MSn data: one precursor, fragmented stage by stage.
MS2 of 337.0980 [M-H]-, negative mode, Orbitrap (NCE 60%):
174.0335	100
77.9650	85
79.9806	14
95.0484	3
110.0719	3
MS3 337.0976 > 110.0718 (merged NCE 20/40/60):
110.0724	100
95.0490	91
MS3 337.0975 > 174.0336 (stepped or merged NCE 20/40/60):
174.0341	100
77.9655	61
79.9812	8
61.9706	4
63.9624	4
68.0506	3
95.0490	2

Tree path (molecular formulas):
C14H17N4O4S- -(C9H9NO2)-> C5H8N3O2S-
FORMULA	C14H18N4O4S
SMILES	C(CNS(=O)(=O)c1c(C)cnn1C)(Cc1ccccn1)C(=O)O
